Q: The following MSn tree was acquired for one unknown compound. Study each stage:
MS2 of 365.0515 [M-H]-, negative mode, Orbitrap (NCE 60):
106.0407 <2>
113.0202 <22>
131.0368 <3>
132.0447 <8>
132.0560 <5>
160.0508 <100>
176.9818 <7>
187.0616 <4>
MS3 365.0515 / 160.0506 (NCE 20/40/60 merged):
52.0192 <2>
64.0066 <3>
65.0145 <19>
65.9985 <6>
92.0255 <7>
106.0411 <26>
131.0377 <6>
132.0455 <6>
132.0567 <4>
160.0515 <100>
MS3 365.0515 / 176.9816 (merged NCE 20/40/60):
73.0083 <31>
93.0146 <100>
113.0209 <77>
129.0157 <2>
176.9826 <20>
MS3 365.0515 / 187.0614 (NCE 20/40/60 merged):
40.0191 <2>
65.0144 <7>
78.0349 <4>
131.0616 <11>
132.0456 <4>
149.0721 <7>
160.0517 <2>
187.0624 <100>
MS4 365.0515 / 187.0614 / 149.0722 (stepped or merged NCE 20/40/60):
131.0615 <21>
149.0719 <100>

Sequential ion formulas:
C15H11F2N4O3S-, minus C7H5F2NO2S gives C8H6N3O-
C15H11F2N4O3S-, minus C6H4F2O2S gives C9H7N4O-
formula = C15H12F2N4O3S
smiles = O=c1c2c(nc3cc[nH]n13)CCN(S(=O)(=O)c1cc(F)cc(F)c1)C2
